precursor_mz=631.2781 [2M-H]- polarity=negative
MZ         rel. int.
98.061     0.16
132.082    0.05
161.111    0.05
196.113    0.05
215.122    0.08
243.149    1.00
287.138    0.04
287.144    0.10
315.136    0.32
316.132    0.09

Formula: C17H20N2O4. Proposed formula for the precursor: C34H39N4O8-. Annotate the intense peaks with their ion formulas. 315.136 C17H19N2O4-; 287.138 C16H19N2O3-; 243.149 C15H19N2O-; 196.113 C14H14N-; 132.082 C9H10N-; 98.061 C5H8NO-. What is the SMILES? C1CC(C(=O)N2CCN(C(=O)C(=O)O)CC2)(c2ccccc2)C1. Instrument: Bruker timsTOF Pro 2. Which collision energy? 40 eV.
